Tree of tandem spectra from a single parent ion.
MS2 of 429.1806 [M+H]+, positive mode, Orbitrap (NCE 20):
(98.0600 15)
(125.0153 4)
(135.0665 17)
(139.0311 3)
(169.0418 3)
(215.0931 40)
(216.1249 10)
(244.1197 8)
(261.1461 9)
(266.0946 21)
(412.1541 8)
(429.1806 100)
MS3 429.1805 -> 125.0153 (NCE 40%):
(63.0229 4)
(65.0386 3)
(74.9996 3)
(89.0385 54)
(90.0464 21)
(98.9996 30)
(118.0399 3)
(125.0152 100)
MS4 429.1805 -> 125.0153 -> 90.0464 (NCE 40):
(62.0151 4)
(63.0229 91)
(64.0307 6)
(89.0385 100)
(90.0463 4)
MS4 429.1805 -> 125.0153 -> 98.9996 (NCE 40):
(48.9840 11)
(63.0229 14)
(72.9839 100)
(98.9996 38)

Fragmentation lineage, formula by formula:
C21H26ClN6O2+ -(C14H20N6O2)-> C7H6Cl+ -(Cl)-> C7H6+
C21H26ClN6O2+ -(C14H20N6O2)-> C7H6Cl+ -(C2H2)-> C5H4Cl+
1. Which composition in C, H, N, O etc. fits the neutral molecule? C21H25ClN6O2
2. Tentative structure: NC1(C(=O)NC(CCO)c2ccc(Cl)cc2)CCN(c2ncnc3[nH]ccc23)CC1
3. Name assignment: capivasertib
